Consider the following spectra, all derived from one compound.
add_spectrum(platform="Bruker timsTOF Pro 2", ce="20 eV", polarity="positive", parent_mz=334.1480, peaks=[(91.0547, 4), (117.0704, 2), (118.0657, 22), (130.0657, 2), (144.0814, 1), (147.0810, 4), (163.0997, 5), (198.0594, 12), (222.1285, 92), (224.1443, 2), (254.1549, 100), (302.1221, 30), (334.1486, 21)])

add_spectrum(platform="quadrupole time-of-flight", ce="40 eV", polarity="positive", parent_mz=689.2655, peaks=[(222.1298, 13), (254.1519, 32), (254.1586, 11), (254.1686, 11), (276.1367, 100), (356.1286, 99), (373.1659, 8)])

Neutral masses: 333.1407 from 334.1480 as [M+H]+, 333.1381 from 689.2655 as [2M+Na]+.
- What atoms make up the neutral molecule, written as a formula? C18H23NO3S
- Dominant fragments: from the [M+H]+ precursor, 302.1221 C17H20NO2S+; 254.1549 C17H20NO+; 222.1285 C16H16N+; 198.0594 C9H12NO2S+; 118.0657 C8H8N+
- Resolved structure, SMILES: COC(CNc1ccccc1CS(C)(=O)=O)Cc1ccccc1
